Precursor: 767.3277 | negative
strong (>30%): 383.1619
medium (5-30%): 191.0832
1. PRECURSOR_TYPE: [2M-H]-
2. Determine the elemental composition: C21H24N2O5
3. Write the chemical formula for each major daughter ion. 383.1619 C21H23N2O5-, 191.0832 C10H11N2O2-
4. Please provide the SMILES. COc1cccc(C(C)(CC(=O)O)NC(=O)c2cc3c([nH]c2=O)CCCC3)c1
5. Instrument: Bruker timsTOF Pro 2
6. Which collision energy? 20/40/60 eV combined
7. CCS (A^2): 261.4
